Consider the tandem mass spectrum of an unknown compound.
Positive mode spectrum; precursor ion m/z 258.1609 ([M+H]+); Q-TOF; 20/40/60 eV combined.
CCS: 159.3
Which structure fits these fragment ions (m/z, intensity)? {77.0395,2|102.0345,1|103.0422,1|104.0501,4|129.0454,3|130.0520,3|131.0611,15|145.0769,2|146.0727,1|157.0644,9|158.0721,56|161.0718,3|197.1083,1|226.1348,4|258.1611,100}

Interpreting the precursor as [M+H]+ gives M = 258.1609 - 1.0073, i.e. 257.1536 Da.
Entry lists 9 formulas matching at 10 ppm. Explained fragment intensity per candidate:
C15H19N3O +3.2 ppm, 94%
C10H19F4N3 +8.2 ppm, 8%
C8H16FN9 +9.2 ppm, 70%
For C15H19N3O, m/z 226.1348 corresponds to C14H16N3+; C8H16FN9 offers no such fragment.
The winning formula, C15H19N3O, shows a +3.2 ppm deviation and RDBE 8.
Can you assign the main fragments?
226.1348 C14H16N3+, loss of methanol (CH4O)
158.0721 C9H8N3+, loss of C6H12O
131.0611 C8H7N2+, loss of C7H13NO
129.0454 C8H5N2+, loss of C7H15NO
Bond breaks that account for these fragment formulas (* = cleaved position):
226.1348 *C1(C)CCN(c2ncnc3ccccc23)CC1
131.0611 *c1ncnc2ccccc12
129.0454 *c1ncnc2ccccc12
Result: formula C15H19N3O, SMILES COC1(C)CCN(c2ncnc3ccccc23)CC1
